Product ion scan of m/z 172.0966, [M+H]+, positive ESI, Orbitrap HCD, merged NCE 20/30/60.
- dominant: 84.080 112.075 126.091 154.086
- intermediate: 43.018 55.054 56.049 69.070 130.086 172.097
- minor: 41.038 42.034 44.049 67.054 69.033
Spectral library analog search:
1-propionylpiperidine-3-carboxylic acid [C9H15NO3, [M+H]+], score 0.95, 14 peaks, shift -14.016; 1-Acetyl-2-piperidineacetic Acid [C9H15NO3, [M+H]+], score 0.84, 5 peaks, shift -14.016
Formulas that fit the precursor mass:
C8H13NO3 (-1.3 ppm)
What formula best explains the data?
C8H13NO3
Formula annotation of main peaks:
154.086 C8H12NO2+, 112.075 C6H10NO+, 84.080 C5H10N+
Key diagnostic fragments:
84.080 = tetrahydropyridinium (piperidine type)
Any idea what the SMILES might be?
CC(=O)N1CCCC(C(=O)O)C1
Common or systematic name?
1-acetylpiperidine-3-carboxylic acid
